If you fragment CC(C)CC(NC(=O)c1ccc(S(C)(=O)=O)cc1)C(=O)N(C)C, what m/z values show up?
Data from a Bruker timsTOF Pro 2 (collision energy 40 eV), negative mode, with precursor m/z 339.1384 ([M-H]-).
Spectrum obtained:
5 to 30% at m/z 78.987 [CH3O2S-] / 130.030 / 139.994 [C6H4O2S-] / 165.996 [C7H4NO2S-] / 188.036 / 193.020 [C9H7NO2S-] / 204.103 [C12H14NO2-] / 215.095 [C13H13NO2-] / 219.077 / 231.090 / 250.090 [C13H16NO2S-] / 294.083 [C14H16NO4S-].
over 30% at m/z 131.038 / 155.018 [C7H7O2S-] / 179.005 [C8H5NO2S-] / 194.028 [C9H8NO2S-].
Ion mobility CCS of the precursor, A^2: 187.8
